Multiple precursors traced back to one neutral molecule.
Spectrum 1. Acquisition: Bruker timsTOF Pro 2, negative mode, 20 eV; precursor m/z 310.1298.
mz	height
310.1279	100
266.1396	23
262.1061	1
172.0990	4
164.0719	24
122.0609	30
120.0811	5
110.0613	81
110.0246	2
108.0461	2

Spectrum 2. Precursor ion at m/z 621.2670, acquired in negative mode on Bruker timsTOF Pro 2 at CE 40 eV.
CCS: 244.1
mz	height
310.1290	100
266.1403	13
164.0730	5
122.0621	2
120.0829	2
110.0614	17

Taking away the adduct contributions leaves 311.1371 from 310.1298 as [M-H]-, 311.1371 from 621.2670 as [2M-H]-.
{"formula": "C15H21NO6", "fragments": "from the [2M-H]- precursor, 310.1290 C15H20NO6-, 266.1403 C14H20NO4-, 164.0730 C9H10NO2-, 110.0614 C6H8NO-", "smiles": "Cc1oc(CNC(=O)CCOCC2CCCO2)cc1C(=O)O", "name": "2-methyl-5-({3-[(oxolan-2-yl)methoxy]propanamido}methyl)furan-3-carboxylic acid"}
